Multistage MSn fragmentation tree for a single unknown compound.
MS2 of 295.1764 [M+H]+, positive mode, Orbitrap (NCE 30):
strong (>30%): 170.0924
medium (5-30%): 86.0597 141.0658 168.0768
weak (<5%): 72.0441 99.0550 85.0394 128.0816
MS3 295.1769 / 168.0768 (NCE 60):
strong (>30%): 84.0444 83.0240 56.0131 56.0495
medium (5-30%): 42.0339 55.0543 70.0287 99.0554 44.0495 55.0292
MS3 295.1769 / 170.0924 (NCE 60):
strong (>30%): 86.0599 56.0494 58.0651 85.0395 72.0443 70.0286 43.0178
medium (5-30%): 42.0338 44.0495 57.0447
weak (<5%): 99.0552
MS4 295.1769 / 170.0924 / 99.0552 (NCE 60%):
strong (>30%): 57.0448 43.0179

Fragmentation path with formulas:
C14H23N4O3+, minus C7H13NO gives C7H10N3O2+
C14H23N4O3+, minus C7H11NO gives C7H12N3O2+, minus C3H5NO gives C4H7N2O+
FORMULA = C14H22N4O3
SMILES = Cc1nnc(C2CN(C(=O)NCC3CCCC3)CCO2)o1
